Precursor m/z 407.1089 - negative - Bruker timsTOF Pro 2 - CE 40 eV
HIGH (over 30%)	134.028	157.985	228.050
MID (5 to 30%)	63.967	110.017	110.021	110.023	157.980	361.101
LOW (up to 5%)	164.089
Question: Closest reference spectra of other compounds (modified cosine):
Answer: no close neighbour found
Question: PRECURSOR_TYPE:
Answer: [M+HCOO]-
Question: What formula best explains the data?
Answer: C18H19FN2O3S
Question: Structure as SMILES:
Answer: C(NC(=O)c1ccc(F)c(S(=O)(=O)N2CCCC2)c1)c1ccccc1
